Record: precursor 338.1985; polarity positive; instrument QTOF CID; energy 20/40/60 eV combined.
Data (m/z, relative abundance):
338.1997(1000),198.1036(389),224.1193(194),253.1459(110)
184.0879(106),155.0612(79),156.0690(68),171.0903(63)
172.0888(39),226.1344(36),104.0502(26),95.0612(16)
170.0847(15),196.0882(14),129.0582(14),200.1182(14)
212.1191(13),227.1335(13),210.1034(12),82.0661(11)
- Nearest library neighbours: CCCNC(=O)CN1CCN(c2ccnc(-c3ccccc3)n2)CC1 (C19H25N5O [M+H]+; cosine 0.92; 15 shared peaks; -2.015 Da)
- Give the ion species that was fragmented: [M+H]+
- What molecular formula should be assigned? C19H23N5O
- What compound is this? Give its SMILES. O=C(CN1CCN(c2ccnc(-c3ccccc3)n2)CC1)NC1CC1
